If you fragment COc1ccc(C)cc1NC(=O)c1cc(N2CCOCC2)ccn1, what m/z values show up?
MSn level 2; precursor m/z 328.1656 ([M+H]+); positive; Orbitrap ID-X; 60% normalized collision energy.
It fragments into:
(181.0973 100)
(92.0494 12) C6H6N+
(135.0917 10) C8H11N2+
(119.0604 9) C7H7N2+
(80.0494 7) C5H6N+
(133.0761 7) C8H9N2+
(106.0651 6) C7H8N+
(107.0603 5) C6H7N2+
(79.0541 4) C6H7+
(94.0651 4) C6H8N+
(65.0385 4)
(96.0444 4)
(136.0757 3) C8H10NO+
(137.0710 3) C7H9N2O+
(135.0554 3) C7H7N2O+
(91.0542 3) C7H7+
(163.0867 3) C9H11N2O+
(110.0600 3)
(310.1556 3) C18H20N3O2+
(93.0572 3) C6H7N+
